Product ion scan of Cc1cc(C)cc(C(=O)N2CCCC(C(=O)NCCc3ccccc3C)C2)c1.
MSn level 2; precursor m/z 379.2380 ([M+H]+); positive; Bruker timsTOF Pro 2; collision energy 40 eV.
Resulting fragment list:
#1 105.071, 0.21 C8H9+
#2 119.086, 0.08 C9H11+
#3 133.066, 1.00 C9H9O+
